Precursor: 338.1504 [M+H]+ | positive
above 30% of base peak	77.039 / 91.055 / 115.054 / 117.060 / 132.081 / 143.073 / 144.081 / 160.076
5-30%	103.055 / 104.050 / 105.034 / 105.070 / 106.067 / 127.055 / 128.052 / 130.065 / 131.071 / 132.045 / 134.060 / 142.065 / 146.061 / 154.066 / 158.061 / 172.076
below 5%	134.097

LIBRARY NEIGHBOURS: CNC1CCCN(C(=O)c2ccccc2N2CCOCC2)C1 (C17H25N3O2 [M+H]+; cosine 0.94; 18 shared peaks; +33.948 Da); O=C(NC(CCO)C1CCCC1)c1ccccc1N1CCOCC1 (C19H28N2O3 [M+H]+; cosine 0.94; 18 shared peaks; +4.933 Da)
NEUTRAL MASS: 337.1426
CANDIDATE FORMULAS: C19H19N3O3 (+1.4 ppm), C8H22ClF2N7O3 (-2.8 ppm), C16H23ClF3NO (+3.3 ppm), C17H24NO4P (-3.5 ppm), C13H21F2N3O5 (-5.3 ppm); 50 CHNOPSFCl formulas within 10 ppm
FORMULA: C19H19N3O3
DIAGNOSTIC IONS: 105.034 = benzoyl, 77.039 = phenyl
SMILES: Cc1nc2cc(NC(=O)c3ccccc3N3CCOCC3)ccc2o1
INSTRUMENT: Bruker timsTOF Pro 2
COLLISION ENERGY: 60 eV
CCS: 182.8
